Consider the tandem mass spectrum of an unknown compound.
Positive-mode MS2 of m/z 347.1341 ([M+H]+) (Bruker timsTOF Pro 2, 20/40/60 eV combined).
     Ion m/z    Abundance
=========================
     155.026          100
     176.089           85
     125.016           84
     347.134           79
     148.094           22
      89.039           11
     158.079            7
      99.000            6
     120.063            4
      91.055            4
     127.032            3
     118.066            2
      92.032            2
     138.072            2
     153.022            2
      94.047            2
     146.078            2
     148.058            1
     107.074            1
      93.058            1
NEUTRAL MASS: 346.1260
PRECURSOR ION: C16H22ClF2N2O2+
FRAGMENTS: 176.089 C8H12F2NO+; 158.079 C8H10F2N+; 148.094 C7H12F2N+; 120.063 C5H8F2N+
FORMULA: C16H21ClF2N2O2
SMILES: COc1cc(Cl)ccc1CNC(=O)C1CCN(CC(F)F)CC1
